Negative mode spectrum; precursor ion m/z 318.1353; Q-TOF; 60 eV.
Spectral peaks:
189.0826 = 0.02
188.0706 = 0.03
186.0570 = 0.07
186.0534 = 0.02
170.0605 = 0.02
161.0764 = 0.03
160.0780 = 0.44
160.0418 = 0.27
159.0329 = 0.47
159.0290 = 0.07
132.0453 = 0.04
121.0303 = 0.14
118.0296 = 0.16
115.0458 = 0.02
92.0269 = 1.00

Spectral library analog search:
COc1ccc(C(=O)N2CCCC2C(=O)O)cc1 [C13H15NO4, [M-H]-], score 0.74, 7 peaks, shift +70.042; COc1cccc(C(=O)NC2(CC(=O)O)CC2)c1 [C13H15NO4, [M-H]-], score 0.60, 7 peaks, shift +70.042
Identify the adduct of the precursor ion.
[M-H]-
Formula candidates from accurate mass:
C8H23F2N7S2 (+0.4 ppm), C8H23FN5O5P (+1.5 ppm), C17H21NO5 (+1.9 ppm); 34 CHNOPSFCl formulas within 10 ppm
Molecular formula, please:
C17H21NO5
Write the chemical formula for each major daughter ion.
160.0780 C10H10NO-; 159.0329 C9H5NO2-; 92.0269 C6H4O-
Assigned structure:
OC(=O)C1CCCN1C(=O)c1ccc(OCC2CCCO2)cc1
